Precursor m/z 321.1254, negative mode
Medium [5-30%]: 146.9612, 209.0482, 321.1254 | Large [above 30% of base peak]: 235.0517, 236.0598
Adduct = [M-H]-
Formula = C19H18N2O3
Fragments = 236.0598 C14H8N2O2-, 235.0517 C14H7N2O2-, 209.0482 C13H7NO2-
Smiles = N#Cc1ccccc1NC(=O)c1ccc(OCC2CCCO2)cc1
Name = N-(2-cyanophenyl)-4-(tetrahydro-2-furanylmethoxy)benzamide
Instrument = Orbitrap ID-X
Collision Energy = NCE 45
